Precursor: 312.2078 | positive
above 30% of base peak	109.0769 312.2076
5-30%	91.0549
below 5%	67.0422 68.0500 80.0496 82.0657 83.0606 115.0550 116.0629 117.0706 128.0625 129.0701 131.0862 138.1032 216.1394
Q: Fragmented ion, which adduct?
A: [M+H]+
Q: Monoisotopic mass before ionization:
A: 311.1998
Q: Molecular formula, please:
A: C19H25N3O
Q: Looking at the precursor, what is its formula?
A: C19H26N3O+
Q: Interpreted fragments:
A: 138.1032 C7H12N3+, 131.0862 C10H11+, 109.0769 C6H9N2+, 91.0549 C7H7+, 82.0657 C5H8N+
Q: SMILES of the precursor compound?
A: Cn1cc(CCN2CC(c3ccccc3)C3COCCC32)cn1
Q: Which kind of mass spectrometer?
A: Bruker timsTOF Pro 2
Q: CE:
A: 20/40/60 eV combined
Q: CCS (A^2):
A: 174.8
